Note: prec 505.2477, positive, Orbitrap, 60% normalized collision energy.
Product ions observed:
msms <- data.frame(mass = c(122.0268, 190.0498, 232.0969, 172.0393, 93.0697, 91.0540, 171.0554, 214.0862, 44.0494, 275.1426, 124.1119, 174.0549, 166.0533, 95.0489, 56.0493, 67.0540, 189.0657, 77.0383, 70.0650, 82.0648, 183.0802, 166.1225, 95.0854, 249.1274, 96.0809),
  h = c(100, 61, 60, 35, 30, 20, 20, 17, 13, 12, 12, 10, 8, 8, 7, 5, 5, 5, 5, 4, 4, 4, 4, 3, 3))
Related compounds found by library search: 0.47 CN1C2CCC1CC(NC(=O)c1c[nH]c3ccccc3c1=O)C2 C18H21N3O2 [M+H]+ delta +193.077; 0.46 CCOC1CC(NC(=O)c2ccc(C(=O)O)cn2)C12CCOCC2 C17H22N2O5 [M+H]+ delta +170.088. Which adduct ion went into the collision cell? [M+H]+. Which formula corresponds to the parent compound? C25H36N4O5S. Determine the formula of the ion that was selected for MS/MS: C25H37N4O5S+. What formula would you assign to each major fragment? 275.1426 C12H23N2O3S+, 214.0862 C13H12NO2+, 172.0393 C10H6NO2+, 171.0554 C10H7N2O+, 122.0268 C3H8NO2S+, 93.0697 C7H9+, 91.0540 C7H7+, 44.0494 C2H6N+. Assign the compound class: Organoheterocyclic compounds > Quinolines and derivatives. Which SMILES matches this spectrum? CC(C)n1c(=O)c(C(=O)NC2CC3CCC(C2)N3CC(O)CN(C)S(C)(=O)=O)cc2ccccc21. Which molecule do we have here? Velusetrag.
